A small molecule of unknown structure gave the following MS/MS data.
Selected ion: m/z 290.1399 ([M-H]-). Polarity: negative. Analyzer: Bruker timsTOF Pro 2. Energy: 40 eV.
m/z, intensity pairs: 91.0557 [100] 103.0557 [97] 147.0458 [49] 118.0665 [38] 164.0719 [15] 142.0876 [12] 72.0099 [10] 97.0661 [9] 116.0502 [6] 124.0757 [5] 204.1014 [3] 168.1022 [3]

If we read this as [M-H]-, the neutral should be 290.1399 + 1.0073 = 291.1472 Da.
10 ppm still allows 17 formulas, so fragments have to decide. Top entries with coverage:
C16H21NO4 +0.4 ppm, 100%
C9H21N7O2S -1.9 ppm, 97%
C10H22N5O3P +4.0 ppm, 84%
C12H17N7O2 +9.6 ppm, 100%
While C16H21NO4 and C12H17N7O2 explain an equal share of the peaks, the assignment goes to C16H21NO4 (+0.4 ppm, RDBE 7).
Formulas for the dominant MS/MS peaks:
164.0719 C9H10NO2-, loss of C7H10O2
147.0458 C9H7O2-, loss of C7H13NO2
118.0665 C8H8N-, loss of C8H12O4
103.0557 C8H7-, loss of C8H13NO4
91.0557 C7H7-, loss of C9H13NO4
Cleaved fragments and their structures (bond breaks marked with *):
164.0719 *NC(Cc1ccccc1)C(=O)O
147.0458 *C(Cc1ccccc1)C(=O)O
118.0665 *NC(*)Cc1ccccc1
103.0557 *C(*)Cc1ccccc1
What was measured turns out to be CC1CC(C)C(C(=O)NC(Cc2ccccc2)C(=O)O)O1, i.e. C16H21NO4.
